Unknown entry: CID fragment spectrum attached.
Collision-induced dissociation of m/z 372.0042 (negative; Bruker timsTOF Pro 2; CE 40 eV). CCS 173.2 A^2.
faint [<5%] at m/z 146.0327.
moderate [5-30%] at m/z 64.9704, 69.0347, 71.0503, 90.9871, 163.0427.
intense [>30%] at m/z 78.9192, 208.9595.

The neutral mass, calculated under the [M-H]- assumption, is 372.0042 + 1.0073 = 373.0115 Da.
Elemental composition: C13H16BrN3O3S, +5.1 ppm, RDBE 7.
Interpreting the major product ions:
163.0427 C6H11O3S-, loss of C7H4BrN3
90.9871 C2H3O2S-, loss of C11H12BrN3O
78.9192 Br-, loss of C13H15N3O3S; bromide
71.0503 C4H7O-, loss of C9H8BrN3O2S
64.9704 HO2S-, loss of C13H14BrN3O
Pieces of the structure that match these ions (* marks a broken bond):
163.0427 *S(=O)(=O)CCOCC1CC1
90.9871 *CCS(*)(=O)=O
71.0503 *OCC1CC1
Our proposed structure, N(c1ncc2[nH]ccc2c1Br)S(=O)(=O)CCOCC1CC1, matches the formula C13H16BrN3O3S.
Similar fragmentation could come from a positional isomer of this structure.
